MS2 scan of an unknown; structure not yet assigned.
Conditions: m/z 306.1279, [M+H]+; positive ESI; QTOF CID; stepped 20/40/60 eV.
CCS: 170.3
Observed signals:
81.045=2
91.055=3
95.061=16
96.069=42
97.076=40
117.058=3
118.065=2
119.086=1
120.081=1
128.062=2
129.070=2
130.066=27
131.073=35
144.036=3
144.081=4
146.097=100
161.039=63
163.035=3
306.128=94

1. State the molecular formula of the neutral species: C15H19N3O2S
2. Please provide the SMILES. Cc1ccc2c(c1)CCCN2S(=O)(=O)c1c(C)n[nH]c1C
